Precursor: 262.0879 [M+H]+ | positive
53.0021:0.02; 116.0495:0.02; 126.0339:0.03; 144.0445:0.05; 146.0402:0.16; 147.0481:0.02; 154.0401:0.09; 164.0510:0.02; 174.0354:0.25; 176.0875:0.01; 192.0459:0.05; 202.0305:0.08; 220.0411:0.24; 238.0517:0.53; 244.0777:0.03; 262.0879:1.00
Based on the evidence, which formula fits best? C14H12FNO3. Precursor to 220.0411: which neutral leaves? C3H6. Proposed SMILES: CC1CCc2cc(F)cc3c(=O)c(C(=O)O)cn1c23. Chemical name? flumequine. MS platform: Orbitrap ID-X. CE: merged NCE 20/60/75.
